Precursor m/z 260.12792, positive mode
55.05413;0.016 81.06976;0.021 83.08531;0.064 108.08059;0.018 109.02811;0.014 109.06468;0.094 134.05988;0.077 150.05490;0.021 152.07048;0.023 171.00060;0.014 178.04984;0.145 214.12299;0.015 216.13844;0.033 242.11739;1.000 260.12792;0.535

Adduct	[M+H]+
Candidate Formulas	C15H17NO3 (-0.8 ppm), C7H19ClFN5O2 (-1.9 ppm), C10H18ClN5O (+2.5 ppm), C8H17N7OS (-3.4 ppm), C10H17F4NO2 (+4.3 ppm); 9 CHNOPSFCl formulas within 5 ppm
Formula	C15H17NO3
Fragments	242.11739 C15H16NO2+; 178.04984 C9H8NO3+; 134.05988 C8H8NO+; 109.06468 C7H9O+; 83.08531 C6H11+
Neutral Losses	H2O (water) to 242.11739
Smiles	O=C(Nc1ccc(C)c(C(=O)O)c1)C1C2CCCC21
Instrument	Orbitrap ID-X
Collision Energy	NCE 20
